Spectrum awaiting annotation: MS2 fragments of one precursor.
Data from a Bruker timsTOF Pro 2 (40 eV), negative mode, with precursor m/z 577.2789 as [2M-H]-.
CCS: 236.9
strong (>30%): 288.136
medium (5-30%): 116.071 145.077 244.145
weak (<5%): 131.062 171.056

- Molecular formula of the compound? C15H19N3O3
- In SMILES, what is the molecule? Cc1nc2ccccc2n1CC(=O)NC(C(=O)O)C(C)C
